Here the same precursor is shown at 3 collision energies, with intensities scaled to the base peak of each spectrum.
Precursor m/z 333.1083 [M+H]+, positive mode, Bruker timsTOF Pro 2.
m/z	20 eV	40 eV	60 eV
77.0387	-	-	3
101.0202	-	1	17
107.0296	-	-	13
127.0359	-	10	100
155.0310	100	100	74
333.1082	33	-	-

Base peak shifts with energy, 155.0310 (C8H5F2O+) first, then 127.0359 (C7H5F2+) at the top of the ramp.
Which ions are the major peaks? 155.0310 C8H5F2O+; 127.0359 C7H5F2+; 107.0296 C7H4F+. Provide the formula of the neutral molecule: C14H18F2N2O3S. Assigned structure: Cc1cc(C(=O)N2CCN(S(C)(=O)=O)C(C)C2)c(F)cc1F. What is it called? (2S)-4-(2,4-difluoro-5-methylbenzoyl)-1-methanesulfonyl-2-methylpiperazine.
